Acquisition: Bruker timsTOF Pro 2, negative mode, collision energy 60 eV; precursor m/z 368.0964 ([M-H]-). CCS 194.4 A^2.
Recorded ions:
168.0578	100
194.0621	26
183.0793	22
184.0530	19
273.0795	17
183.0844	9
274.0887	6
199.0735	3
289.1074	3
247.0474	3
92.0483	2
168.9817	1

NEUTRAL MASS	369.1035
PRECURSOR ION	C20H18NO4S-
FORMULA	C20H19NO4S
GROUPS	methoxy; aniline nitrogen; sulfonamide; benzene ring
NAME	4'-methoxy-N-(2-methoxyphenyl)-[1,1'-biphenyl]-4-sulfonamide
SMILES	COc1ccc(-c2ccc(S(=O)(=O)Nc3ccccc3OC)cc2)cc1
